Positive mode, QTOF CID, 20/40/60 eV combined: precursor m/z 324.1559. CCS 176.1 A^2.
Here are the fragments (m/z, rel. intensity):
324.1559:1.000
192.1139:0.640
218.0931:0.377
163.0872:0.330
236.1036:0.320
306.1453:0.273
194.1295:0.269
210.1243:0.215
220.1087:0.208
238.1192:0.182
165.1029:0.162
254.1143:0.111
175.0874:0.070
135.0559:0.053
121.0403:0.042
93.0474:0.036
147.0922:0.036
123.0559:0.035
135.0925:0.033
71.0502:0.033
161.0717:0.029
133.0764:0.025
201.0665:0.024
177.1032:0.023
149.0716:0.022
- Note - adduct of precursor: [M+H]+
- Anyone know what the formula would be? C15H21N3O5
- Any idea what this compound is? 4-methyl-2-{1-[(oxolan-3-yloxy)carbonyl]piperidin-3-yl}-1H-imidazole-5-carboxylic acid
- 2D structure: Cc1nc(C2CCCN(C(=O)OC3CCOC3)C2)[nH]c1C(=O)O
